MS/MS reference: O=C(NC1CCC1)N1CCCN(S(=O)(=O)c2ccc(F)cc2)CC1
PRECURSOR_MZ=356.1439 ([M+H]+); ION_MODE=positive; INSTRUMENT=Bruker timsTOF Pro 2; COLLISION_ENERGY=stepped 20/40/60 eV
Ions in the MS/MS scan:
Peak m/z: 68.049 70.065 85.076 95.029 99.092 158.992 231.060 259.092 261.089 285.071 356.144
RelativeIntensity: 3 3 3 11 19 9 4 100 6 3 5
assignment: [C4H6N+] [C4H8N+] [C4H9N2+] [C6H4F+] [C5H11N2+] [C6H4FO2S+] [C9H12FN2O2S+] [C11H16FN2O2S+] - [C12H14FN2O3S+] [C16H23FN3O3S+]
CCS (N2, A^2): 177.2
